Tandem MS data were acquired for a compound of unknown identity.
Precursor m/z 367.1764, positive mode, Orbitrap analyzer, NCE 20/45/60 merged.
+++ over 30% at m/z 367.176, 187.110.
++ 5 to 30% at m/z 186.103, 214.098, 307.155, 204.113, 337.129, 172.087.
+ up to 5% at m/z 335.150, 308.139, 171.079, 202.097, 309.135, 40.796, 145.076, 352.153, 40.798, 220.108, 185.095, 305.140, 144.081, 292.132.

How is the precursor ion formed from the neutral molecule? [M+H]+. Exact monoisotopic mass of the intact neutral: 366.1692. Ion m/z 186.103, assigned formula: C11H12N3+. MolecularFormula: C20H22N4O3. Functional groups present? amide; methoxy; benzene ring; pyridine; pyrazole. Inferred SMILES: c12c(C)nn(C)c1nc1c(c2C(=O)Nc2cc(OC)ccc2OC)CCC1.
